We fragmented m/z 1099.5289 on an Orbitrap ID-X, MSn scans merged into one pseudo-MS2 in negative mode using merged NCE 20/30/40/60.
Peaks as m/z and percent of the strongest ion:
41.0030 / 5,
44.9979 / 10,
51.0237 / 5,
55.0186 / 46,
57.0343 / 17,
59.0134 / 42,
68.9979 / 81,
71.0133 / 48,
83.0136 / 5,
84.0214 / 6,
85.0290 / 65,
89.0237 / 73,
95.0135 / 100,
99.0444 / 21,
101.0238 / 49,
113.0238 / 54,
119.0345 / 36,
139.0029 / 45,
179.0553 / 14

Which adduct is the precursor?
[M-H]-
Monoisotopic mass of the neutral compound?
1100.5403
What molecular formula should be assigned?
C54H84O23
Structure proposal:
CC(=O)OC(C)C(C)C(=O)OCC12C3CC4(C)C(=CCC5C6(C)CCC(OC7OC(C(=O)O)C(OC8OC(CO)C(O)C(O)C8O)C(O)C7OC7OCC(O)C(O)C7O)C(C)(CO)C6CCC54C)C1CC(C)(C)C(O3)C2O
Identified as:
Sodium aescinate
